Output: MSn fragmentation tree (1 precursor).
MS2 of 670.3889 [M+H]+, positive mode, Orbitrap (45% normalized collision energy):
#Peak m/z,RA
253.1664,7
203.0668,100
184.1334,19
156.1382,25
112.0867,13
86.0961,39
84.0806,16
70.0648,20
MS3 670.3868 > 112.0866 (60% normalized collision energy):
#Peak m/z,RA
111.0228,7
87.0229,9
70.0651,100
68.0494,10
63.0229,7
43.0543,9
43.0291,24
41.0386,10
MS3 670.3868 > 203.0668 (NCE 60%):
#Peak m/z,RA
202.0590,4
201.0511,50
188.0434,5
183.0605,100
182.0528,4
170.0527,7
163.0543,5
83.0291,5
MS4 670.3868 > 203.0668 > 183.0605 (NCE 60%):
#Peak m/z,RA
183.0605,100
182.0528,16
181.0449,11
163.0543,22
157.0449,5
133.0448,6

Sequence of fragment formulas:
C35H50F2N7O4+ -(C30H40F2N4O4)-> C5H10N3+
C35H50F2N7O4+ -(C22H41N7O4)-> C13H9F2+ -(FH)-> C13H8F+
- Based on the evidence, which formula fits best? C35H49F2N7O4
- Ontology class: Amino acids, peptides, and analogues
- Annotated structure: CCC(CC)(NC(=O)C(C)C)C(=O)NC(CCCN=C(N)N)C(=O)NC1(C(=O)NC(c2ccc(F)cc2)c2ccc(F)cc2)CCCC1
